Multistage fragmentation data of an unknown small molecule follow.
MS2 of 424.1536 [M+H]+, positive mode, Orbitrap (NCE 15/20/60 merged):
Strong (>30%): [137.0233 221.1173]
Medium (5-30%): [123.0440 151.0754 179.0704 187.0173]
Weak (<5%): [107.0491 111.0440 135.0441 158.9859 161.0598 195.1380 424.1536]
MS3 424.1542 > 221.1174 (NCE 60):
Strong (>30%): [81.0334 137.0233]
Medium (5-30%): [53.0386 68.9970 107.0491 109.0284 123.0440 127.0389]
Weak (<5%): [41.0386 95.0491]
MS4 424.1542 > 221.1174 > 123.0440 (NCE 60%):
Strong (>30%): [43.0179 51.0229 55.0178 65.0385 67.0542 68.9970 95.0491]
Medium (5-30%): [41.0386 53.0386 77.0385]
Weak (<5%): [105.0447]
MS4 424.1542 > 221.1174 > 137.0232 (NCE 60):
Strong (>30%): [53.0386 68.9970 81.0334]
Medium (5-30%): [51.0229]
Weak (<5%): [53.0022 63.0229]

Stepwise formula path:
C19H26N3O6S+ -(C6H9N3O3S)-> C13H17O3+
formula: C19H25N3O6S
smiles: N(C(=O)c1ccc(OCCC)cc1OCCC)S(=O)(=O)c1cnn2c1OCCC2
